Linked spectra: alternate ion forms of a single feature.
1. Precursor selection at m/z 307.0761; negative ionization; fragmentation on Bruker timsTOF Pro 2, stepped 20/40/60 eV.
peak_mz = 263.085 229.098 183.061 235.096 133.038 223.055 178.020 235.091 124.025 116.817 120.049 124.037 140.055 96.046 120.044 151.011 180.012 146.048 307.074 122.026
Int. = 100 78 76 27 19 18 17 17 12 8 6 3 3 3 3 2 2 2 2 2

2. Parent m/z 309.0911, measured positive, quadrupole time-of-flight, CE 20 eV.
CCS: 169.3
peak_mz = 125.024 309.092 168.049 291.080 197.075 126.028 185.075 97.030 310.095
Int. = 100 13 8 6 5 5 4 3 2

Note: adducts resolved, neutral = 308.0834 from 307.0761 as [M-H]-; 308.0838 from 309.0911 as [M+H]+.
1. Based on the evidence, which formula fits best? C14H16N2O4S
2. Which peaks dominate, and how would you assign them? from the [M+H]+ precursor, 291.080 C14H15N2O3S+; 197.075 C9H13N2OS+; 185.075 C8H13N2OS+; 168.049 C8H10NOS+; 125.024 C6H5O3+
3. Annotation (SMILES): c1sc(C(C)(C)C)nc1C(=O)NCc1ccc(C(=O)O)o1
4. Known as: 5-{[(2-tert-butyl-1,3-thiazol-4-yl)formamido]methyl}furan-2-carboxylic acid
